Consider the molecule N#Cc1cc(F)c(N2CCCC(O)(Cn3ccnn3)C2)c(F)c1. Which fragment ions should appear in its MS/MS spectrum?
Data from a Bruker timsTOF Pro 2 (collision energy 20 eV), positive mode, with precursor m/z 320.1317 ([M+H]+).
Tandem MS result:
S [above 30% of base peak]	251.099 [C13H13F2N2O+] / 320.132 [C15H16F2N5O+]
M [5-30%]	70.041 [C2H4N3+] / 233.089 [C13H11F2N2+]
W [below 5%]	167.042 [C8H5F2N2+] / 181.058 [C9H7F2N2+]
Ion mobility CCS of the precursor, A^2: 177.8
